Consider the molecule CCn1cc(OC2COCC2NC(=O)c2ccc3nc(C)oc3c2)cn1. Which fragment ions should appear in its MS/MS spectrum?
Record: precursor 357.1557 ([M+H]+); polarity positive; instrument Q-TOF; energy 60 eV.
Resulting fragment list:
77.039 30 C6H5+
104.050 100 C7H6N+
132.045 11 C8H6NO+
160.040 62 C9H6NO2+
CCS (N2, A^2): 187.3
